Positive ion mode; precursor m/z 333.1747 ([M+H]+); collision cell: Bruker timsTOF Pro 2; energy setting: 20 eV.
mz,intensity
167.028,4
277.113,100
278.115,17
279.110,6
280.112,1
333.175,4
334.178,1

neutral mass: 332.1671
precursor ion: C17H25N4OS+
fragments: 277.113 C13H17N4OS+, 167.028 C7H7N2OS+
formula: C17H24N4OS
smiles: CC(C)(C)Sc1cc(CNC(=O)N2CCC(C#N)CC2)ccn1
